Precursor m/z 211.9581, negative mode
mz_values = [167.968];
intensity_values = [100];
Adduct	[M-H]-
Formula	C8H4ClNO2S
Precursor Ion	C8H3ClNO2S-
Fragments	167.968 C7H3ClNS-
Neutral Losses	CO2 (carbon dioxide) to 167.968
Groups	carboxylic acid, pyridine, thiophene, aryl chloride
Name	3-Chlorothieno[2,3-b]pyridine-2-carboxylic acid
Smiles	O=C(O)c1sc2ncccc2c1Cl
Instrument	Orbitrap ID-X, MSn scans merged into one pseudo-MS2
Collision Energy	stepped or merged NCE 15/20/40/60
